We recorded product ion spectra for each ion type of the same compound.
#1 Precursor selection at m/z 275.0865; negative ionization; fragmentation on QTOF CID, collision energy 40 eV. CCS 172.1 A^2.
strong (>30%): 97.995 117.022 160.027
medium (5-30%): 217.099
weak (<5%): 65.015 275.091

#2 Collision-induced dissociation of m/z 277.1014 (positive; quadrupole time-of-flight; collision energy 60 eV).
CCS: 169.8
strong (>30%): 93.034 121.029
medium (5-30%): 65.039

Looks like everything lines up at 276.0938 from 275.0865 as [M-H]-; 276.0941 from 277.1014 as [M+H]+ neutral.
- Based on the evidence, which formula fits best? C14H16N2O2S
- Note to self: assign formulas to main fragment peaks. from the [M+H]+ precursor, 121.029 C7H5O2+; 93.034 C6H5O+; 65.039 C5H5+
- Candidate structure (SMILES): CC(C)COc1ccc(C(=O)Nc2nccs2)cc1
